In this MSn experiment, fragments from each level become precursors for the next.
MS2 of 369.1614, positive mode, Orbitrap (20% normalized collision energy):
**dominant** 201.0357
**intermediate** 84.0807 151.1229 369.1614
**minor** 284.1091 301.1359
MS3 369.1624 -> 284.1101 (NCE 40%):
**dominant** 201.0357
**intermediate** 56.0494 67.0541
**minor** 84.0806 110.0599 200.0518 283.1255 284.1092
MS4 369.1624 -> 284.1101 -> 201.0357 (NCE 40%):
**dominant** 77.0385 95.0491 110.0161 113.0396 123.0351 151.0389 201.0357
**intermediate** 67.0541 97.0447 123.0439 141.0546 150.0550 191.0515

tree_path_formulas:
C18H23F2N2O4+ -(C4H7NO)-> C14H16F2NO3+ -(C5H9N)-> C9H7F2O3+
adduct: [M+H]+
formula: C18H22F2N2O4
smiles: COc1ccc(C(=O)N2CCC(NC(=O)C3CC3)CC2)cc1OC(F)F
